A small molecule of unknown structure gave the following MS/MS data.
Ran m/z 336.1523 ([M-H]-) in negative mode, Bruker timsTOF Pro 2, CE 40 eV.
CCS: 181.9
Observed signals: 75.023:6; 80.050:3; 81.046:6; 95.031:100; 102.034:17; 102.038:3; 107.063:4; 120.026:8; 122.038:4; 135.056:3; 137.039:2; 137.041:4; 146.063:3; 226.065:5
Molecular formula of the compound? C20H20FN3O
Structure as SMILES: Cn1cc(CCC(=O)NC(c2ccccc2)c2cccc(F)c2)cn1
